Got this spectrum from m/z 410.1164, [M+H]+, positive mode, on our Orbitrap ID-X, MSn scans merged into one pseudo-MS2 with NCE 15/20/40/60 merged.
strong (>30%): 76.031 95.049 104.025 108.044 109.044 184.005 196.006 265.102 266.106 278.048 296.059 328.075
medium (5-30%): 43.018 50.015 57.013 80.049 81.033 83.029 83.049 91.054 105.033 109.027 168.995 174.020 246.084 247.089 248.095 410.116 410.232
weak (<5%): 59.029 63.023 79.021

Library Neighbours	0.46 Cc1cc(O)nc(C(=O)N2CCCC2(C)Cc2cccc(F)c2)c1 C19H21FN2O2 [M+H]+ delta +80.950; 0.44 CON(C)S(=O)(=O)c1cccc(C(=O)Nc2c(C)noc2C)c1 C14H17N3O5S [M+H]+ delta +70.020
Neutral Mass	409.1096
Formula	C21H19N3O4S
Smiles	Cc1ccc(-c2noc(-c3cccc(S(=O)(=O)NCc4ccc(C)o4)c3)n2)cc1
Name	N-[(5-METHYLFURAN-2-YL)METHYL]-3-[3-(4-METHYLPHENYL)-1,2,4-OXADIAZOL-5-YL]BENZENE-1-SULFONAMIDE
